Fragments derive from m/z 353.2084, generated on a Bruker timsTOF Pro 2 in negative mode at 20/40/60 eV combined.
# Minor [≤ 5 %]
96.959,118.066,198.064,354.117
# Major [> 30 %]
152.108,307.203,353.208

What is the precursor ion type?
[M+HCOO]-
Uncharged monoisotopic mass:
308.2100
Determine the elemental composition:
C17H28N2O3
Note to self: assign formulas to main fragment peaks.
307.203 C17H27N2O3-, 152.108 C9H14NO-
Report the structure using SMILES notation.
CC(NC(=O)NC(c1ccco1)C(C)(C)C)C1CCOCC1
